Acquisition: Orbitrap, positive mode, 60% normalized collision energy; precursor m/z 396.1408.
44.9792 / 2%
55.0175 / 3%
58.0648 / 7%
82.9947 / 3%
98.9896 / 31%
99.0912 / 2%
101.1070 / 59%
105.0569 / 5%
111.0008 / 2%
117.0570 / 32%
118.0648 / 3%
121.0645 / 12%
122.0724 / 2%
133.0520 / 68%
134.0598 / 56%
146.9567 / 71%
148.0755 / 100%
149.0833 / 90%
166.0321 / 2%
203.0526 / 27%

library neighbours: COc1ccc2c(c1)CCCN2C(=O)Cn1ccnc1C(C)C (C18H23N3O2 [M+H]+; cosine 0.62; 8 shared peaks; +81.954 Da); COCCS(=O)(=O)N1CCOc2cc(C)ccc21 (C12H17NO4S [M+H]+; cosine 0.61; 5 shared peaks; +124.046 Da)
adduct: [M+H]+
candidate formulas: C18H25N3O3S2 (-0.5 ppm), C10H27ClFN7O2S2 (-1.3 ppm), C13H25F3NO7P (+3.7 ppm), C14H26Cl2F3N3O2 (-4.8 ppm); 66 CHNOPSFCl formulas within 5 ppm
formula: C18H25N3O3S2
groups: methoxy; tertiary amine; sulfonamide; benzene ring; piperazine; thiophene
smiles: C1CN(C(CNS(=O)(=O)c2cccs2)c2ccc(OC)cc2)CCN1C
